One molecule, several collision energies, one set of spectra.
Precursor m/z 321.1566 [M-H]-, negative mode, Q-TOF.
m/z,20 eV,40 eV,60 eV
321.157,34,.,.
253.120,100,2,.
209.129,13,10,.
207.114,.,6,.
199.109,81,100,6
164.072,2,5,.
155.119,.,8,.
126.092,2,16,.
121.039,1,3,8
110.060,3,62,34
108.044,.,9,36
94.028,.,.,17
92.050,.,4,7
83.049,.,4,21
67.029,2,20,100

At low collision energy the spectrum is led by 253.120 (C12H17N2O4-); at high energy, 67.029 (C3H3N2-) takes over.
Question: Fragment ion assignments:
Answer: 253.120 C12H17N2O4-; 209.129 C11H17N2O2-; 199.109 C9H15N2O3-; 126.092 C7H12NO-; 110.060 C6H8NO-; 108.044 C6H6NO-; 94.028 C5H4NO-; 83.049 C5H7O-
Question: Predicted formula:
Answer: C15H22N4O4
Question: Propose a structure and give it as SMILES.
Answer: CN(C)C(=O)C1CCC(C(=O)O)N(C(=O)CCn2cccn2)C1
